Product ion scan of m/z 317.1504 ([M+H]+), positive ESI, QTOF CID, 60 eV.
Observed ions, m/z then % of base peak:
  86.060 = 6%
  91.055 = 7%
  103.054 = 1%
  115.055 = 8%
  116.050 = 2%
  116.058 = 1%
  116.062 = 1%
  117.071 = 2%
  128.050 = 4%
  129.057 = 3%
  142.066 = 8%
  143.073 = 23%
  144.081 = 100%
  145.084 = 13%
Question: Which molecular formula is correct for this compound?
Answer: C17H20N2O4
Question: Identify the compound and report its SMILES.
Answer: Cc1ccc2[nH]cc(CCC(=O)N3CCOC(C(=O)O)C3)c2c1
Question: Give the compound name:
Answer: 4-[3-(5-methyl-1H-indol-3-yl)propanoyl]morpholine-2-carboxylic acid
